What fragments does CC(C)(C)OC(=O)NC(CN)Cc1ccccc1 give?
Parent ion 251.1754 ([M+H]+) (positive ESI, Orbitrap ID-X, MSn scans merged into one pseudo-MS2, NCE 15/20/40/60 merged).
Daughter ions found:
abundant (>30%): m/z 91.054 [C7H7+], 151.123 [C9H15N2+], 195.113 [C10H15N2O2+], 134.096 [C9H12N+], 117.070 [C9H9+]
less abundant (5-30%): m/z 115.054 [C9H7+], 65.038
low abundance (<5%): m/z 178.086 [C10H12NO2+]
